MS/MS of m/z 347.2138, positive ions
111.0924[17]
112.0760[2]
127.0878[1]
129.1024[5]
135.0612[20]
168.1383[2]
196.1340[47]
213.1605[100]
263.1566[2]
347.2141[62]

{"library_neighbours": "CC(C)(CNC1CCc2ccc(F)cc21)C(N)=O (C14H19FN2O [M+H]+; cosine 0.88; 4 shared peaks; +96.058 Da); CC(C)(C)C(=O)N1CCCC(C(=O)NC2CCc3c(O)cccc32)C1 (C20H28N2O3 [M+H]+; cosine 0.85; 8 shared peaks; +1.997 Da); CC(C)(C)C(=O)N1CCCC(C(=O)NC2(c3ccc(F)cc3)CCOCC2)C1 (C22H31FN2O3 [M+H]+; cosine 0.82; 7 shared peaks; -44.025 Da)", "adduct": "[M+H]+", "candidate_formulas": "C20H27FN2O2 (+2.5 ppm), C10H25F3N8O2 (+3.7 ppm), C19H35ClOS (-9.2 ppm); 28 CHNOPSFCl formulas within 10 ppm", "formula": "C20H27FN2O2", "fragments": "213.1605 C11H21N2O2+, 196.1340 C11H18NO2+, 135.0612 C9H8F+, 129.1024 C6H13N2O+, 111.0924 C6H11N2+", "smiles": "CC(C)(C)C(=O)N1CCCC(C(=O)NC2CCc3c(F)cccc32)C1", "name": "1-(2,2-dimethylpropanoyl)-N-(4-fluoro-2,3-dihydro-1H-inden-1-yl)piperidine-3-carboxamide", "instrument": "Bruker timsTOF Pro 2", "collision_energy": "20 eV", "ccs": "187.0"}
